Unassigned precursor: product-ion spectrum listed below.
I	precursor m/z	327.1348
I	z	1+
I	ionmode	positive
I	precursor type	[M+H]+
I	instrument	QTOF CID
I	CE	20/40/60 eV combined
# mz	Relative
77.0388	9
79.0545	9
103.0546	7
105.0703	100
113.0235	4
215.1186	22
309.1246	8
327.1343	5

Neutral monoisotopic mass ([M+H]+): 327.1348 - 1.0073 = 326.1275 Da
Within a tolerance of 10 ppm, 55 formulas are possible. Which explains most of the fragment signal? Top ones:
C9H20FN6O4P +2.3 ppm, 96%
C18H18N2O4 +2.7 ppm, 100%
C16H20F2N2OS +3.3 ppm, 100%
Fragment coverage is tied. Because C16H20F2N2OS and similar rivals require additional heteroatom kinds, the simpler C18H18N2O4 is chosen (+2.7 ppm; RDBE 11).
With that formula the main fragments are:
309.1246 C18H17N2O3+, loss of water (H2O)
215.1186 C13H15N2O+, loss of C5H4O3
113.0235 C5H5O3+, loss of C13H14N2O
105.0703 C8H9+, loss of C10H10N2O4
103.0546 C8H7+, loss of C10H12N2O4
79.0545 C6H7+, loss of C12H12N2O4
77.0388 C6H5+, loss of C12H14N2O4; phenyl
These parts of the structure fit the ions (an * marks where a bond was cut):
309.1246 *C(=O)C1CC1C(=O)Nc1cccn(Cc2ccc(C)cc2)c1=O
215.1186 *Nc1cccn(Cc2ccc(C)cc2)c1=O
113.0235 *C(=O)C1CC1C(=O)O
105.0703 *Cc1ccc(C)cc1
Structure: Cc1ccc(Cn2cccc(NC(=O)C3CC3C(=O)O)c2=O)cc1 (C18H18N2O4).
